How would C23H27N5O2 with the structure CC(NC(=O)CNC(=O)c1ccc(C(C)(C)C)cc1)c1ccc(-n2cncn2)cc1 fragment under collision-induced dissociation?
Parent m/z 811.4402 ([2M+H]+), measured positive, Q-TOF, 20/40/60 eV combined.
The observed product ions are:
161.0967,39% (C11H13O+)
172.0873,89% (C10H10N3+)
189.1138,39% (C10H13N4+)
218.1182,44% (C13H16NO2+)
235.1445,19% (C13H19N2O2+)
406.2243,100% (C23H28N5O2+)
